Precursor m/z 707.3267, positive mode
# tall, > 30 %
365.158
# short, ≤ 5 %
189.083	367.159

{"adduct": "[2M+Na]+", "neutral_mass": "342.1692", "formula": "C18H22N4O3", "instrument": "Bruker timsTOF Pro 2", "collision_energy": "20/40/60 eV combined", "ccs": "268.5"}
